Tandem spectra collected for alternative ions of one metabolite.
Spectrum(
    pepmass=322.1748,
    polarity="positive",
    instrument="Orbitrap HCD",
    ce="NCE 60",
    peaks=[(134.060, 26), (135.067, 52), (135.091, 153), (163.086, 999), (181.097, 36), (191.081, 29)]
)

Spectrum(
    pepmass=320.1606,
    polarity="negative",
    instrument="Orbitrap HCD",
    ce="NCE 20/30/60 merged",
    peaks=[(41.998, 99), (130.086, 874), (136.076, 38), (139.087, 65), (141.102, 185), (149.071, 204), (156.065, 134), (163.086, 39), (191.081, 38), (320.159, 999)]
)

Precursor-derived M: 321.1675 from 322.1748 as [M+H]+; 321.1679 from 320.1606 as [M-H]-.
Formula: C16H23N3O4
Fragments: from the [M-H]- precursor, 163.086 C9H11N2O-; 156.065 C7H10NO3-; 149.071 C8H9N2O-; 130.086 C6H12NO2-; 41.998 CNO-
Smiles: CC(C)CC(NC(=O)Cn1nc2c(cc1=O)CCCC2)C(=O)O
